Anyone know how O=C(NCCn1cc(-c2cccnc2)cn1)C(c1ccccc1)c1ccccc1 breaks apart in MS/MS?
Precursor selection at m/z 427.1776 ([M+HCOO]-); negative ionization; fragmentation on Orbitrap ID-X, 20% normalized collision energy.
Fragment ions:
(44.9977, 27);(167.0858, 100);(381.1711, 14)
